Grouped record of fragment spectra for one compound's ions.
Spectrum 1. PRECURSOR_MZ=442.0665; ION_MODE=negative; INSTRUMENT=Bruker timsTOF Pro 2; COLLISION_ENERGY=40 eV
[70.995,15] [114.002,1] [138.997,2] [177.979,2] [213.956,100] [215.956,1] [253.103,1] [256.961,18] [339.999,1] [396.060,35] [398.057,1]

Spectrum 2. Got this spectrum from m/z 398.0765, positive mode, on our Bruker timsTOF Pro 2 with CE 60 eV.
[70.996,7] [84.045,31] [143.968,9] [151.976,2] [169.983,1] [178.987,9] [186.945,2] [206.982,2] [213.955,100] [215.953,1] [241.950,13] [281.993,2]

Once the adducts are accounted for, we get 397.0683 from 442.0665 as [M+HCOO]-; 397.0692 from 398.0765 as [M+H]+.
Anyone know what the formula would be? C17H20ClN3O2S2. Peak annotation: from the [M+H]+ precursor, 241.950 C9H5ClNOS2+, 213.955 C8H5ClNS2+, 178.987 C8H5NS2+, 84.045 C4H6NO+. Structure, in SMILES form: CC(C)(C)N1CC(NC(=O)Cc2csc(-c3ccc(Cl)s3)n2)CC1=O.
